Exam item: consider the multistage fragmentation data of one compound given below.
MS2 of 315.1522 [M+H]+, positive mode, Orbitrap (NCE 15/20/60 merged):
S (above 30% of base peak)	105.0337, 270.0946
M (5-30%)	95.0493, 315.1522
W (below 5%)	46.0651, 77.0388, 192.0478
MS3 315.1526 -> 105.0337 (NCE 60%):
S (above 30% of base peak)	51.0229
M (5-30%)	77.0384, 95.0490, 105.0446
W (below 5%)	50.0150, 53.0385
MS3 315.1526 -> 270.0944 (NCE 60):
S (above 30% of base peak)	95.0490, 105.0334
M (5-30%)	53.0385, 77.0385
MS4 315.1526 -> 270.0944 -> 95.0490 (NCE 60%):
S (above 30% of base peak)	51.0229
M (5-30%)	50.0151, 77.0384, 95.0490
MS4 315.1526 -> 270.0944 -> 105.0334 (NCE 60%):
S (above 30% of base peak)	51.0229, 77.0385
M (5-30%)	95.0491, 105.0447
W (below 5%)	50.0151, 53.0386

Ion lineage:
C18H23N2OS+ -(C11H18N2S)-> C7H5O+
C18H23N2OS+ -(C2H7N)-> C16H16NOS+ -(C9H11NS)-> C7H5O+
{"formula": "C18H22N2OS", "smiles": "CN(C)Cc1sc2c(c1NC(=O)c1ccccc1)CCCC2"}
